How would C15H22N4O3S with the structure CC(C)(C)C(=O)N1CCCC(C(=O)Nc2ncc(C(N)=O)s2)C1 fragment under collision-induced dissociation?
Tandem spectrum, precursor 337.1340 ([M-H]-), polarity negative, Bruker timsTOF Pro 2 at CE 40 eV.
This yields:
m/z            intensity [%]  Ion
============================================
142.008        100.0          C4H4N3OS-
337.136        66.2           C15H21N4O3S-
99.002         61.6           C3H3N2S-
267.118        60.9
141.001        57.4
236.140        45.1
126.093        40.9           C7H12NO-
114.997        32.7
100.076        10.4           C5H10NO-
101.061        8.2
97.995         8.1            C3H2N2S-
294.131        8.1            C14H20N3O2S-
166.031        6.5
112.993        4.4
99.082         3.4            C6H11O-
Collision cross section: 186.5
